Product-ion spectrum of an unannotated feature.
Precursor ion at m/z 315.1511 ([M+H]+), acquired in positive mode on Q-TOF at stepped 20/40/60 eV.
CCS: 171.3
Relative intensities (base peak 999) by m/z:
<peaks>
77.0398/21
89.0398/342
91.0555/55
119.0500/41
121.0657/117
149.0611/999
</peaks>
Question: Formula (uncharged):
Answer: C18H19FN2O2
Question: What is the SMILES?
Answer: COCc1cccc(C(=O)N2CCN(C)c3cc(F)ccc32)c1
